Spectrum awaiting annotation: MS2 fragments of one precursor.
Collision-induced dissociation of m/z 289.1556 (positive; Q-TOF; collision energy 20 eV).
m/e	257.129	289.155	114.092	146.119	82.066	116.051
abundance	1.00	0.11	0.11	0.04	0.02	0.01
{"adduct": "[M+H]+", "neutral_mass": "288.1474", "precursor_ion": "C16H21N2O3+", "fragments": "257.129 C15H17N2O2+, 146.119 C7H16NO2+, 114.092 C6H12NO+", "neutral_losses": "CH4O (methanol) to 257.129", "formula": "C16H20N2O3", "rdbe": "8", "groups": "amide; methoxy; nitrile; benzene ring; pyrrolidine", "smiles": "COCC1CC(OC)CN1C(=O)Cc1ccc(C#N)cc1"}
